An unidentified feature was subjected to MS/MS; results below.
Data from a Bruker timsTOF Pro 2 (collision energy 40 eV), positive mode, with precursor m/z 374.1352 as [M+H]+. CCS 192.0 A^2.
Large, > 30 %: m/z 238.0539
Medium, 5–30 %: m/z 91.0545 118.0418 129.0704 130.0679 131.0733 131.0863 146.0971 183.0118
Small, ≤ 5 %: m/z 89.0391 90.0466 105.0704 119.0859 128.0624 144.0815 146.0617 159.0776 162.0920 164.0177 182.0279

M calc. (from [M+H]+): 374.1352 - 1.0073 = 373.1279 Da
101 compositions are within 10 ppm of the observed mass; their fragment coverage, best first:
C11H19N9O4S -0.4 ppm, 100%
C14H15F4N7O +1.3 ppm, 100%
C16H21F2N3O3S +2.0 ppm, 100%
Candidates C16H21F2N3O3S and C11H19N9O4S share identical fragment coverage; final call C16H21F2N3O3S (+2.0 ppm, RDBE 7).
Given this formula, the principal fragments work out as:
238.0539 C11H12NO3S+, loss of C5H10F2N2
183.0118 C8H7O3S+, loss of C8H15F2N3
131.0733 C9H9N+, loss of C7H13F2N2O3S
91.0545 C7H7+, loss of C9H15F2N3O3S
Answer: C16H21F2N3O3S, Cc1ccc(S(=O)(=O)NC2CC2)cc1C(=O)N1CCNCC1C(F)F
This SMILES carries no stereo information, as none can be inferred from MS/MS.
